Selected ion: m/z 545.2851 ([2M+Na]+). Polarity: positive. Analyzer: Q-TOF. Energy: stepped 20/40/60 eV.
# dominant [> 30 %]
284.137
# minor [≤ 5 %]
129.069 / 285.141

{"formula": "C14H19N3O2", "precursor_ion": "C28H38N6NaO4+", "fragments": "284.137 C14H19N3NaO2+", "name": "N-[1-(butan-2-yl)-5-methyl-1H-pyrazol-3-yl]-2-methylfuran-3-carboxamide", "smiles": "n1(C(C)CC)nc(NC(=O)c2ccoc2C)cc1C"}
